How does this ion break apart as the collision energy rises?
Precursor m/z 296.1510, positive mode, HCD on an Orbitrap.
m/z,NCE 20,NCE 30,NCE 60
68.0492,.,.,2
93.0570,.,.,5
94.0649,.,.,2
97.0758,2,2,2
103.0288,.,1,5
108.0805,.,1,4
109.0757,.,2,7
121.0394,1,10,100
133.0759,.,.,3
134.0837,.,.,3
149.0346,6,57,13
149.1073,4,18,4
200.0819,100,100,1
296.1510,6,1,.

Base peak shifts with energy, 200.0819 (C11H10N3O+) first, then 121.0394 (C6H5N2O+) at the top of the ramp.
{"adduct": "[M+H]+", "fragments": "200.0819 C11H10N3O+, 149.1073 C9H13N2+, 121.0394 C6H5N2O+", "formula": "C16H17N5O", "smiles": "Cc1n[nH]c(C)c1C1CCCN1C(=O)c1ccc(C#N)cn1"}
